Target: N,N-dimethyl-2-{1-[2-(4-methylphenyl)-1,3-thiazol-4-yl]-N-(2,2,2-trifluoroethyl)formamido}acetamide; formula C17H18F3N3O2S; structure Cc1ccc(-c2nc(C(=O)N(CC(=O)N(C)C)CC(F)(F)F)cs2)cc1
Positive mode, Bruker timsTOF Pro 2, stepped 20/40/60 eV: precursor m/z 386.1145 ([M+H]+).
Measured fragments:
> 30 %: 202.033, 341.057, 313.062. 5–30 %: 174.038, 130.066, 204.030. ≤ 5 %: 159.014, 147.027, 343.055, 315.059.
Collision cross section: 182.8
